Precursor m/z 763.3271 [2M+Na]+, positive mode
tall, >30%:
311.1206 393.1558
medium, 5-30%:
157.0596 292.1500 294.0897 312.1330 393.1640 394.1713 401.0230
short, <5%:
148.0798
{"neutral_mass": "370.1693", "formula": "C21H23FN2O3", "groups": "amide, lactam, benzene ring, aryl fluoride", "smiles": "CC(C)OCc1cccc(CNC(=O)C2CC(=O)Nc3cc(F)ccc32)c1", "name": "7-fluoro-2-oxo-N-({3-[(propan-2-yloxy)methyl]phenyl}methyl)-1,2,3,4-tetrahydroquinoline-4-carboxamide", "instrument": "Bruker timsTOF Pro 2", "collision_energy": "60 eV", "ccs": "256.5"}
